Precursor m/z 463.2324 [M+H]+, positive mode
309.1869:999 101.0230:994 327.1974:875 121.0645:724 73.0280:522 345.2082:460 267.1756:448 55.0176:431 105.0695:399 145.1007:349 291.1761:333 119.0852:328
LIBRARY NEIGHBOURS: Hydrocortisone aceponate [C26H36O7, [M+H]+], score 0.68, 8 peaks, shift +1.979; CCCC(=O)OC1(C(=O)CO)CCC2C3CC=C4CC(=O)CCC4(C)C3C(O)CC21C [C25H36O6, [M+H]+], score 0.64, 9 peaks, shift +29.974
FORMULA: C25H34O8
FRAGMENTS: 145.1007 C11H13+; 121.0645 C8H9O+; 119.0852 C9H11+; 105.0695 C8H9+; 101.0230 C4H5O3+; 73.0280 C3H5O2+; 55.0176 C3H3O+
CLASS: Pregnane steroids
SMILES: CC12CCC(=O)C=C1CCC1C2C(O)CC2(C)C1CCC2(O)C(=O)COC(=O)CCC(=O)O
NAME: hydrocortisone hemisuccinate
INSTRUMENT: Orbitrap ID-X
COLLISION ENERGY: NCE 15/20/60 merged
